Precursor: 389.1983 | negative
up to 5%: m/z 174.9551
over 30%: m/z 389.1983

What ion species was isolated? [M-H]-. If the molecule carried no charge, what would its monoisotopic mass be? 390.2056. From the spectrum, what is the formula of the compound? C23H26N4O2. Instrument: Orbitrap ID-X. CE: NCE 20%.
